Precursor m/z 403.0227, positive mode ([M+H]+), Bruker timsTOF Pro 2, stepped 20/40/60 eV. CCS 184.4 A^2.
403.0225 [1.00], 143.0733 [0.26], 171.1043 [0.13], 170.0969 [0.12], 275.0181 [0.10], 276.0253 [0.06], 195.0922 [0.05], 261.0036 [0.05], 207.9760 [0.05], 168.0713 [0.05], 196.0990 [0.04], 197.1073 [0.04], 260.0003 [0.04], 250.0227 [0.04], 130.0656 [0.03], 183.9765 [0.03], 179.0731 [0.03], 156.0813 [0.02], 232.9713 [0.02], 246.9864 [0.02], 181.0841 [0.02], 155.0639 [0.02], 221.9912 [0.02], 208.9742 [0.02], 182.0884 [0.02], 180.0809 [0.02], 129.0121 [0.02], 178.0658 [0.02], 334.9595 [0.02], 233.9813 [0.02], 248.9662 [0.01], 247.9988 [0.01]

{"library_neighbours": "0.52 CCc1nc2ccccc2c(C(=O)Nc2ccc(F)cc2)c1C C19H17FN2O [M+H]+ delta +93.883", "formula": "C17H15BrN4OS", "fragments": "276.0253 C15H6N3OS+, 250.0227 C12H13BrN+, 207.9760 C9H7BrN+, 171.1043 C12H13N+, 170.0969 C12H12N+", "rdbe": "12", "smiles": "O=c1ccnc2sc(N3c4ccc(Br)cc4C4CCCCC43)nn12"}
